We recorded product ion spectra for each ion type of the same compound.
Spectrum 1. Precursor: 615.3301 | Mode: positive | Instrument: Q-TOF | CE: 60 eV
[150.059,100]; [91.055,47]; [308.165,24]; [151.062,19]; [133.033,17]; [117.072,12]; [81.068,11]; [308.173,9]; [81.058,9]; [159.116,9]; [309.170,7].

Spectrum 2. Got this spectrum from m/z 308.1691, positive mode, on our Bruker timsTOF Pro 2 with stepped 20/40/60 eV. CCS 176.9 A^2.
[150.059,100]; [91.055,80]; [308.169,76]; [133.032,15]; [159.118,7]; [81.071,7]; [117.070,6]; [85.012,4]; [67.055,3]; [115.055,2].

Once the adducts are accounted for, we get 307.1614 from 615.3301 as [2M+H]+; 307.1618 from 308.1691 as [M+H]+.
Question: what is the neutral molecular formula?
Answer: C17H25NO2S
Question: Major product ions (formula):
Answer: from the [M+H]+ precursor, 159.118 C12H15+; 150.059 C5H12NO2S+; 133.032 C5H9O2S+; 91.055 C7H7+; 81.071 C6H9+
Question: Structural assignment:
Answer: O=S1(=O)CCCC1CNC1CCC(Cc2ccccc2)C1
